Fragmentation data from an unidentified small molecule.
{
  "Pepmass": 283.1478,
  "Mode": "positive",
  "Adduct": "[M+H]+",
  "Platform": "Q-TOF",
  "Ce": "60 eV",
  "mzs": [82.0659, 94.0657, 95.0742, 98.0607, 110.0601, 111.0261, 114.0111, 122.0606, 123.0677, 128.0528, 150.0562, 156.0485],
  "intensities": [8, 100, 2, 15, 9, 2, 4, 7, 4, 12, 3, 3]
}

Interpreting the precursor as [M+H]+ gives M = 283.1478 - 1.0073, i.e. 282.1405 Da.
23 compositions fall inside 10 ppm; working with C14H22N2O2S (+1.2 ppm; RDBE 5).
Annotated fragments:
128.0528 C6H10NS+, loss of C8H13NO2
110.0601 C6H8NO+, loss of C8H15NOS
98.0607 C5H8NO+, loss of C9H15NOS
94.0657 C6H8N+, loss of C8H15NO2S
82.0659 C5H8N+, loss of C9H15NO2S
Assigned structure CCC1(NC(=O)C2CSC3(C)CCC(=O)N23)CCC1; molecular formula C14H22N2O2S.
